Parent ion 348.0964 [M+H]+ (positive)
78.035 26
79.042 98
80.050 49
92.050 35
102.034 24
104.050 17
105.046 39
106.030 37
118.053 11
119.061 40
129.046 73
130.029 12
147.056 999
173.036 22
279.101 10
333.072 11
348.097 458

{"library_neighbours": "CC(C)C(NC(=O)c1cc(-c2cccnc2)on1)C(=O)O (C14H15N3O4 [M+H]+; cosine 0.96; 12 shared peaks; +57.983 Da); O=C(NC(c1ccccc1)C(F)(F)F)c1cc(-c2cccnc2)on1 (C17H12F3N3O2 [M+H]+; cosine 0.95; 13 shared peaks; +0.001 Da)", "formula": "C17H12F3N3O2", "smiles": "c1cncc(-c2cc(C(=O)Nc3cc(C)cc(C(F)(F)F)c3)no2)c1", "instrument": "Bruker timsTOF Pro 2", "collision_energy": "20/40/60 eV combined", "ccs": "195.1"}
